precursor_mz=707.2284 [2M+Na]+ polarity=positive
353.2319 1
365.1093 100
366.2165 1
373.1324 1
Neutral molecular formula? C16H17F3N2O3
MS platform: Bruker timsTOF Pro 2
Collision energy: 20 eV
CCS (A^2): 247.1
